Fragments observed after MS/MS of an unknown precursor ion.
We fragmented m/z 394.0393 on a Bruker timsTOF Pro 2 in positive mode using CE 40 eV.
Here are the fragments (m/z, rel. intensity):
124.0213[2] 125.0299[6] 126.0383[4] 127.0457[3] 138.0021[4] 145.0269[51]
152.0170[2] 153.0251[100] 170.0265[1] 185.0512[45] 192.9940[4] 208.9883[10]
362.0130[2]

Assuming [M+H]+, subtracting the adduct gives 394.0393 - 1.0073 = 393.0320 Da for the neutral.
formula_candidates=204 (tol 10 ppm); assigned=C15H14F3NO4S2; error=+1.0 ppm; rdbe=8
Main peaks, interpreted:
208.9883 C7H4F3O2S+, loss of C8H11NO2S
145.0269 C7H4F3+, loss of C8H11NO4S2
125.0299 C6H7NS+, loss of C9H8F3O4S
Fragments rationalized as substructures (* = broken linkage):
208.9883 *S(=O)(=O)c1ccccc1C(F)(F)F
145.0269 *c1ccccc1C(F)(F)F
125.0299 *Nc1sc(C)c(C)c1*
Structure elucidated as COC(=O)c1c(NS(=O)(=O)c2ccccc2C(F)(F)F)sc(C)c1C; its formula is C15H14F3NO4S2.
